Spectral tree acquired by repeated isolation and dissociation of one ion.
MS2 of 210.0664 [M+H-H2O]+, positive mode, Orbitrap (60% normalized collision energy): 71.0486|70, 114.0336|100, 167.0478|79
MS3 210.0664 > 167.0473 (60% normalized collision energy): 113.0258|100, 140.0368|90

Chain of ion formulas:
C12H8N3O+ -(C2H3O)-> C10H5N3+
Formula	C12H9N3O2
Name	1-(3-cyanophenyl)-5-methyl-1H-pyrazole-3-carboxylic acid
Smiles	Cc1cc(C(=O)O)nn1-c1cccc(C#N)c1
